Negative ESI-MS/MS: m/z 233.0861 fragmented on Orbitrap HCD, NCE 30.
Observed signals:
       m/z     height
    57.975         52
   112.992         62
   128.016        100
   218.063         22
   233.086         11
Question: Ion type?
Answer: [M-H]-
Question: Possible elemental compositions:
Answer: C11H14N4S (-2.3 ppm), C12H20Cl2 (-3.5 ppm), C13H15ClN2 (+4.3 ppm); 8 CHNOPSFCl formulas within 5 ppm
Question: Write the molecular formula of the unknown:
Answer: C11H14N4S
Question: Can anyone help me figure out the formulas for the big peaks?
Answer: 218.063 C10H10N4S-; 128.016 C3H4N4S-; 112.992 C2HN4S-
Question: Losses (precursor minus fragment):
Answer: CH3 (a methyl radical) to 218.063
Question: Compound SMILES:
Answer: C(Nc1nc(SC)n[nH]1)c1cccc(C)c1
